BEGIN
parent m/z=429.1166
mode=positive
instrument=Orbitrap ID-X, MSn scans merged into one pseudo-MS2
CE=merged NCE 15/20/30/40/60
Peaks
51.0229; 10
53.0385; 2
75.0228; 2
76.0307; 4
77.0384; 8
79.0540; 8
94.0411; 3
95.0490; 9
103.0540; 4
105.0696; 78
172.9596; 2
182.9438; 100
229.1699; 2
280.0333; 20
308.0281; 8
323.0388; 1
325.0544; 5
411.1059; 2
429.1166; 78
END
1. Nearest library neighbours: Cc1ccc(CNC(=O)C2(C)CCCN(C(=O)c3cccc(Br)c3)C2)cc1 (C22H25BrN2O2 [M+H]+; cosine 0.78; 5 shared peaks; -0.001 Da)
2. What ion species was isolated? [M+H]+
3. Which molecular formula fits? C22H25BrN2O2
4. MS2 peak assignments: 280.0333 C13H15BrNO+, 182.9438 C7H4BrO+, 105.0696 C8H9+, 95.0490 C6H7O+, 51.0229 C4H3+
5. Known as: 1-(2-bromobenzoyl)-3-methyl-N-[(2-methylphenyl)methyl]piperidine-3-carboxamide
6. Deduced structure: C1CCN(C(=O)c2ccccc2Br)CC1(C)C(=O)NCc1ccccc1C
